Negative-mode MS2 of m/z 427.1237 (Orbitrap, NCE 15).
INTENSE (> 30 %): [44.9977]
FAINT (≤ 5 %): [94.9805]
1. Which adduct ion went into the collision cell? [M+HCOO]-
2. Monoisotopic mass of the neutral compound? 382.1253
3. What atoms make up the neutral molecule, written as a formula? C17H17F3N4O3
4. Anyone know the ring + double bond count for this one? 10
5. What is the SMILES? O=C(c1cn(-c2cccc(C(F)(F)F)c2)nn1)N1CCOCC12CCOC2
